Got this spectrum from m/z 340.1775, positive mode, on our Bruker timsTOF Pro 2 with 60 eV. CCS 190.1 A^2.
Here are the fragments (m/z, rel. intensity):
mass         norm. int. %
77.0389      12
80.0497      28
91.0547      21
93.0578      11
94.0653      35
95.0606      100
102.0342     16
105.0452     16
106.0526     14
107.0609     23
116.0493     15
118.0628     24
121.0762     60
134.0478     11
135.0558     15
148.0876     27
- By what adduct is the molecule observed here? [M+H]+
- Identify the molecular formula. C18H21N5O2
- Assign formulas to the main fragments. 148.0876 C8H10N3+; 121.0762 C7H9N2+; 107.0609 C6H7N2+; 105.0452 C6H5N2+; 95.0606 C5H7N2+; 94.0653 C6H8N+; 91.0547 C7H7+; 80.0497 C5H6N+
- Molecule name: (3R,4S)-1-[2-(3-cyanophenoxy)ethyl]-4-(1-methyl-1H-pyrazol-4-yl)pyrrolidine-3-carboxamide
- Suggested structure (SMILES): C(COc1cccc(C#N)c1)N1CC(C(N)=O)C(c2cnn(C)c2)C1
